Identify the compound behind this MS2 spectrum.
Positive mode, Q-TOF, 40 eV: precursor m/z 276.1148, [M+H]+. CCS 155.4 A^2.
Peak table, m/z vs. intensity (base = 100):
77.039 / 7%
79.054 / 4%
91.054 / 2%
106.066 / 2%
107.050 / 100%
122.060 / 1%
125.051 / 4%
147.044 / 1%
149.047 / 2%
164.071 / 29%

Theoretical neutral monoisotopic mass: 275.1070. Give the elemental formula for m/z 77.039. C6H5+. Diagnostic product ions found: 91.054 = benzyl/tropylium, 77.039 = phenyl. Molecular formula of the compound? C14H14FN3O2. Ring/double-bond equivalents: 9. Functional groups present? amide; aniline nitrogen; benzene ring; pyridine; aryl fluoride. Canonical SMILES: NC(=O)COc1cccc(CNc2ncccc2F)c1. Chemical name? 2-(3-{[(3-fluoropyridin-2-yl)amino]methyl}phenoxy)acetamide.
